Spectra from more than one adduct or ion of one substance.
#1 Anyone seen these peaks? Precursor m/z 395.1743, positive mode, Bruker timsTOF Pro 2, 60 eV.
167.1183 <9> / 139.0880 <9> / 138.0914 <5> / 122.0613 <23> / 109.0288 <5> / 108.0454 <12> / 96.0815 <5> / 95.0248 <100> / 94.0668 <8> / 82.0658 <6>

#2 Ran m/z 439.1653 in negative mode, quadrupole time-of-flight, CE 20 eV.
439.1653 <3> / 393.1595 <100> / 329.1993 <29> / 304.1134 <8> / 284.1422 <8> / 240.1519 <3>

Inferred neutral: 394.1670 from 395.1743 as [M+H]+, 394.1671 from 439.1653 as [M+HCOO]-
{"formula": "C18H26N4O4S", "fragments": "from the [M+H]+ precursor, 167.1183 C9H15N2O+; 108.0454 C6H6NO+; 96.0815 C6H10N+; 95.0248 C4H3N2O+; 82.0658 C5H8N+", "smiles": "CN(C)C(=O)C1CCS(=O)(=O)C12CN(C(=O)c1ccnn1C1CCCC1)C2"}
